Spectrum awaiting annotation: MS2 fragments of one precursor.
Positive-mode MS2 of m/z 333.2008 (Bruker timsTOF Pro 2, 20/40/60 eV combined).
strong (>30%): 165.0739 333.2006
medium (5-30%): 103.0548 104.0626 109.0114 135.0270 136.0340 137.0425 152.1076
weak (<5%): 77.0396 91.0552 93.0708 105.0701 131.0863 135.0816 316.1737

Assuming [M+H]+, subtracting the adduct gives 333.2008 - 1.0073 = 332.1935 Da for the neutral.
Formula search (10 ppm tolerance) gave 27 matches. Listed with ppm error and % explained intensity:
C16H29FN2O2S +0.4 ppm, 84%
C19H28N2OS +3.9 ppm, 97%
C11H24N8O4 +4.4 ppm, 90%
C12H25FN8S +8.5 ppm, 85%
Taking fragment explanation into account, C19H28N2OS ranks highest (+3.9 ppm; RDBE 7).
Explaining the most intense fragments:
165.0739 C10H13S+, loss of C9H16N2O
152.1076 C9H14NO+, loss of C10H15NS
137.0425 C8H9S+, loss of C11H20N2O
136.0340 C8H8S+, loss of C11H21N2O
135.0270 C8H7S+, loss of C11H22N2O
109.0114 C6H5S+, loss of C13H24N2O
104.0626 C8H8+, loss of C11H21N2OS
103.0548 C8H7+, loss of C11H22N2OS
91.0552 C7H7+, loss of C12H22N2OS; benzyl/tropylium
We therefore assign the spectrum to CCSc1ccc(C(C)NC(=O)CC2CC3CCC(C2)N3)cc1, a compound of formula C19H28N2OS.
